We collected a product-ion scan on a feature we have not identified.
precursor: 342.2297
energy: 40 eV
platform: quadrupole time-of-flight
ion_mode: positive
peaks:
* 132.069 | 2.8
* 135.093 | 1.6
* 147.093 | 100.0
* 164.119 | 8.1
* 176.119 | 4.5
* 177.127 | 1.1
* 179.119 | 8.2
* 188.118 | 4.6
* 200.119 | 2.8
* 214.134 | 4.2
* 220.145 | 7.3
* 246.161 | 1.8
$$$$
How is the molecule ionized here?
[M+H]+
Exact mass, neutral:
341.2216
What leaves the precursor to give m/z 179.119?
C9H13N3
Molecular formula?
C19H27N5O
Substructure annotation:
methoxy; aniline nitrogen; pyrrolidine; imidazole; pyrimidine
Top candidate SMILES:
COC1CC(c2nc(C)c(C)[nH]2)N(c2nc(C)nc3c2CCCC3)C1
